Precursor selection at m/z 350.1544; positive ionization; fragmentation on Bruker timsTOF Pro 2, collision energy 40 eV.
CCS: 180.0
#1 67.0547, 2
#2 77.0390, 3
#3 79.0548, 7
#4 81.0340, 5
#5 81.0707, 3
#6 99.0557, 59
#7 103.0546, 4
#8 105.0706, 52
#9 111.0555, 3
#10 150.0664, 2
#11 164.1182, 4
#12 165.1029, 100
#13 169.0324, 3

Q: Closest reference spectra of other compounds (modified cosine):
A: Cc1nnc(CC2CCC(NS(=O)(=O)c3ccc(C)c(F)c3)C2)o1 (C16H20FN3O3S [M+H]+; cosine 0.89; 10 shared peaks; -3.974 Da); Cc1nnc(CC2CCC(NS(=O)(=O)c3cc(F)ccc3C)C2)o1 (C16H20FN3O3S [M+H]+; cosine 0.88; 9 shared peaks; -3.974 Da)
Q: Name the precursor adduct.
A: [M+H]+
Q: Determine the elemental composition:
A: C17H23N3O3S
Q: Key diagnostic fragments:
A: 77.0390 = phenyl
Q: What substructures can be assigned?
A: sulfonamide, benzene ring
Q: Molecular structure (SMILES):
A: Cc1ccc(C)c(S(=O)(=O)NC2CCC(Cc3nnc(C)o3)C2)c1
